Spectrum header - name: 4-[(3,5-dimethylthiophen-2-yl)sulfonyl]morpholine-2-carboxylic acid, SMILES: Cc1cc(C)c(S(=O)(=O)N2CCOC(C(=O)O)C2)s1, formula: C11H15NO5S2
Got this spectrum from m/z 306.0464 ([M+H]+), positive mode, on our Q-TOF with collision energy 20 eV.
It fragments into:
86.061	13	C4H8NO+
111.027	3	C6H7S+
113.042	3	C6H9S+
127.022	8
158.994	3	C6H7OS2+
166.017	4	C4H8NO4S+
174.989	100	C6H7O2S2+
260.041	28	C10H14NO3S2+
